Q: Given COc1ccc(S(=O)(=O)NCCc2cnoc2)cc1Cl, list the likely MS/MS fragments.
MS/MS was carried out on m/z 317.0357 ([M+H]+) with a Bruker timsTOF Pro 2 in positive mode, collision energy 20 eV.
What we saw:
strong (>30%): 112.064 [C5H8N2O+] 204.973 [C7H6ClO3S+]
medium (5-30%): 95.061 [C5H7N2+] 111.056 [C5H7N2O+] 141.011 [C7H6ClO+] 157.006 [C5H5N2O2S+] 169.017 317.037 [C12H14ClN2O4S+]
